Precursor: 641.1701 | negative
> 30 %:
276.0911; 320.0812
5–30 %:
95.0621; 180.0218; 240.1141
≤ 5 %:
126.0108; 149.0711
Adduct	[2M-H]-
Formula	C15H16ClN3O3
Smiles	C(CC(=O)Nc1cc(Cl)cc(C(=O)O)c1)n1nc(C)cc1C
Instrument	Bruker timsTOF Pro 2
Collision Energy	40 eV
Ccs	252.3
